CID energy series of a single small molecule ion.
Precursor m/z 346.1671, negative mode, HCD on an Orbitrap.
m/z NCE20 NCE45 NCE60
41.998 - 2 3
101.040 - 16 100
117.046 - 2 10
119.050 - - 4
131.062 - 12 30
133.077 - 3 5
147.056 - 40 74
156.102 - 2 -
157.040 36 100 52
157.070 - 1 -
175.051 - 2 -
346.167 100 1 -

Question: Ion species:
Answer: [M-H]-
Question: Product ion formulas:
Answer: 157.040 C9H5N2O-, 147.056 C8H7N2O-, 131.062 C8H7N2-, 117.046 C7H5N2-
Question: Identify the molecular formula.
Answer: C20H21N5O
Question: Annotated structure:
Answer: O=C(Cc1[nH]nc2ccccc12)N1Cc2ncccc2N2CCCC2C1
